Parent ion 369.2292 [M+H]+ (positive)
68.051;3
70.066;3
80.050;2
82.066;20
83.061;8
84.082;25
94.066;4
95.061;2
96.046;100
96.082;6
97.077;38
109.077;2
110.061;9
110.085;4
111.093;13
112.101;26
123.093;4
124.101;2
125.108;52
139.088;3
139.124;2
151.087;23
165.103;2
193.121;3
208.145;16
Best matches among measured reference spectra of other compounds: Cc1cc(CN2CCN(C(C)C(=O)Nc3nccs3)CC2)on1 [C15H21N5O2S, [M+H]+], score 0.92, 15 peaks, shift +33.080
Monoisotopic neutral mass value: 368.2212
Formula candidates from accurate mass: C21H28N4O2 (+1.9 ppm), C20H32O6 (+5.5 ppm), C18H34F2O3S (+6.1 ppm), C26H28N2 (-9.0 ppm); 41 CHNOPSFCl formulas within 10 ppm
Composition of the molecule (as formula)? C21H28N4O2
Calculated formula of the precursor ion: C21H29N4O2+
Which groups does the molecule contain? amide, tertiary amine, benzene ring, piperazine
Name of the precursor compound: 2-{4-[(3-methyl-1,2-oxazol-5-yl)methyl]piperazin-1-yl}-1-(1,2,3,4-tetrahydroisoquinolin-2-yl)propan-1-one
Please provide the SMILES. Cc1cc(CN2CCN(C(C)C(=O)N3CCc4ccccc4C3)CC2)on1
Instrument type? Bruker timsTOF Pro 2
Energy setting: 60 eV
Collision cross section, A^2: 195.7
